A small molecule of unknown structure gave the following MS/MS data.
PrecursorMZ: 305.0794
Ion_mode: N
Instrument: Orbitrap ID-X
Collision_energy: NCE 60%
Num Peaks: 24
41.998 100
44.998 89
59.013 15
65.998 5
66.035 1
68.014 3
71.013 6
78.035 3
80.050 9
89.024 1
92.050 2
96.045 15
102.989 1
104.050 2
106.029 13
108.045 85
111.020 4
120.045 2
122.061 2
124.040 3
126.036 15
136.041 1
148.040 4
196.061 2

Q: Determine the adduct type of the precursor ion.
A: [M+HCOO]-
Q: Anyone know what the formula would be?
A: C10H13FN2O5
Q: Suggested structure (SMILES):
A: CC1(F)C(O)C(CO)OC1n1ccc(=O)[nH]c1=O
